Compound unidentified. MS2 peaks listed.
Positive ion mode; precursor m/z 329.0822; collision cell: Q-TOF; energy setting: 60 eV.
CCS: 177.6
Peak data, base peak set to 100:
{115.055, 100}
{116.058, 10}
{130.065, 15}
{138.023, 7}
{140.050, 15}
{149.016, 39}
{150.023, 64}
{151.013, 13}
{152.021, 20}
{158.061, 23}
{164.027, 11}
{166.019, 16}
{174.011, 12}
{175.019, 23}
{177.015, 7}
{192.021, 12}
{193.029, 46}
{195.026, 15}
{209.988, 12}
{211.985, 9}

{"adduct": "[M+H]+", "formula": "C15H18Cl2N2O2", "smiles": "c12cc(Cl)cc(Cl)c1CCN(C(=O)NC1CCOCC1)C2"}
